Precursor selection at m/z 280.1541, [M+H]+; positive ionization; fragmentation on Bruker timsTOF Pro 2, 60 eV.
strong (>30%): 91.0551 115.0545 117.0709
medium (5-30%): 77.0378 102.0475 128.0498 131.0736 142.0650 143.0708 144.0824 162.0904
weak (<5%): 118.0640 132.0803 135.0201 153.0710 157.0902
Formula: C15H21NO4. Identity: 2,2-dimethoxy-1-(2-methyl-2-phenylmorpholin-4-yl)ethan-1-one. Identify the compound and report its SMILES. COC(OC)C(=O)N1CCOC(C)(c2ccccc2)C1.
